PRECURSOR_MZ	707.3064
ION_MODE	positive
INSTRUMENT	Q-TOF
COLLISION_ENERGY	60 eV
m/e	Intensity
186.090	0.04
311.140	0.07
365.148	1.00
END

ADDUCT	[2M+Na]+
FORMULA	C19H22N2O4
FRAGMENTS	365.148 C19H22N2NaO4+; 186.090 C10H13NNaO+
GROUPS	amide; lactam; methoxy; benzene ring; furan
SMILES	COCc1ccc(C(=O)NCc2cccc(CN3CCCC3=O)c2)o1
